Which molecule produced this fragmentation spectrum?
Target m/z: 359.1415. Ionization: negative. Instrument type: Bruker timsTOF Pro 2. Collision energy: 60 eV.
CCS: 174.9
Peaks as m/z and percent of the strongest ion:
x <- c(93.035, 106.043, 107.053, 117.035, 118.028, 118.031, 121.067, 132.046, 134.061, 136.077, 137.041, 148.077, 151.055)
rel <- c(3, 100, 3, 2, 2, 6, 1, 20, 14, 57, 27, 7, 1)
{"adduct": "[M-H]-", "formula": "C19H21FN2O4", "groups": "phenol, urea, benzene ring, aryl fluoride", "smiles": "CN(Cc1cccc(O)c1)C(=O)NCCc1cc(F)cc2c1OCOC2"}
